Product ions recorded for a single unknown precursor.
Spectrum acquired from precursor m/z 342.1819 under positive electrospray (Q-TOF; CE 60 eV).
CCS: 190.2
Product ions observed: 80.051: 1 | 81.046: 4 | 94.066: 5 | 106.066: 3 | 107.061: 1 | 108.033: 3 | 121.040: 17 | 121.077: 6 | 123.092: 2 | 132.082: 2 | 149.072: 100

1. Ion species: [M+H]+
2. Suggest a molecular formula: C19H23N3O3
3. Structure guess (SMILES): C1CCn2ncc(C(=O)Nc3ccc(CC(C)C(=O)OC)cc3)c2C1
